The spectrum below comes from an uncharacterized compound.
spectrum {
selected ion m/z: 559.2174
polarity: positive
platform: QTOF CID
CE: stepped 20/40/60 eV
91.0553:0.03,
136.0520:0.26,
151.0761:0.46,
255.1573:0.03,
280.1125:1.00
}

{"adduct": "[2M+H]+", "precursor_ion": "C26H35N6O4S2+", "formula": "C13H17N3O2S", "smiles": "CCc1nnc(NCc2cccc(OC)c2OC)s1"}
